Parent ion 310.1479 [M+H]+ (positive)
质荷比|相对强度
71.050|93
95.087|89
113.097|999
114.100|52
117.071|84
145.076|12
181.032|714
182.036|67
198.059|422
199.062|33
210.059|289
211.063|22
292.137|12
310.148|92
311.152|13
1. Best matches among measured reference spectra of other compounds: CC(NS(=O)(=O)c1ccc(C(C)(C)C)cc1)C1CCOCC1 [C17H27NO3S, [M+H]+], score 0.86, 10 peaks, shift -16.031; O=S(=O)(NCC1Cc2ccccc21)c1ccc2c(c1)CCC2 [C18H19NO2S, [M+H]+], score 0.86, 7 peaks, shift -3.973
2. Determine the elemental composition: C16H23NO3S
3. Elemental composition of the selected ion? C16H24NO3S+
4. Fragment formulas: 210.059 C10H12NO2S+; 198.059 C9H12NO2S+; 181.032 C9H9O2S+; 113.097 C7H13O+; 71.050 C4H7O+
5. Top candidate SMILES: CC(NS(=O)(=O)c1ccc2c(c1)CCC2)C1CCCOC1
6. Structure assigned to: N-[1-(oxan-3-yl)ethyl]-2,3-dihydro-1H-indene-5-sulfonamide
7. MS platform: Bruker timsTOF Pro 2
8. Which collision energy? 20 eV
9. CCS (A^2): 170.4
